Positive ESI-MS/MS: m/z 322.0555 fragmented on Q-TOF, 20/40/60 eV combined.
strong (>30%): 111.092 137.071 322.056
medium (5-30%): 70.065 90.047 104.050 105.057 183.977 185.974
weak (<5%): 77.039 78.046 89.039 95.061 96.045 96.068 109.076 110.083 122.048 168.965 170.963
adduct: [M+H]+
formula: C14H16BrN3O
fragments: 183.977 C7H7BrN+; 137.071 C7H9N2O+; 111.092 C6H11N2+; 109.076 C6H9N2+; 105.057 C7H7N+; 104.050 C7H6N+; 90.047 C7H6+; 89.039 C7H5+
diagnostic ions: 77.039 = phenyl
smiles: Cc1cc(NC(=O)c2c(C)nn(C)c2C)ccc1Br
